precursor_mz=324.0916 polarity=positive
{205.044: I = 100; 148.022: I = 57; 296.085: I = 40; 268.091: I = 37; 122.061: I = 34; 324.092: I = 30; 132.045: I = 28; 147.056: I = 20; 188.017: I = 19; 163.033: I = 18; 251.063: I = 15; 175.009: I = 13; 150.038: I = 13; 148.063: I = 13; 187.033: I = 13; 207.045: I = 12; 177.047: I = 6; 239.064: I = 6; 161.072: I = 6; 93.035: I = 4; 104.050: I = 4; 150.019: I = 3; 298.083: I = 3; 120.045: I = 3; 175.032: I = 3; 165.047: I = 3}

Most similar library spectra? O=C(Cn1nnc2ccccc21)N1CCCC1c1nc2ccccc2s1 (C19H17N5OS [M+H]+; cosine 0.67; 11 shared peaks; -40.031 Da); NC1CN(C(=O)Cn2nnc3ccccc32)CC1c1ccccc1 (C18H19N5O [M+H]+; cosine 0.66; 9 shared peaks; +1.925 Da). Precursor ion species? [M+H]+. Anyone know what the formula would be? C16H13N5OS. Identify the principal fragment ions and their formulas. 205.044 C10H9N2OS+; 188.017 C10H6NOS+; 187.033 C10H7N2S+; 177.047 C9H9N2S+; 163.033 C8H7N2S+; 150.038 C8H8NS+; 148.022 C8H6NS+. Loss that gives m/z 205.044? C6H5N3. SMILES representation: O=C(Cn1nnc2ccccc21)NCc1nc2ccccc2s1. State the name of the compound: N-[(1,3-benzothiazol-2-yl)methyl]-2-(1H-1,2,3-benzotriazol-1-yl)acetamide. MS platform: Bruker timsTOF Pro 2. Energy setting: 20 eV. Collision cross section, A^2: 171.1.
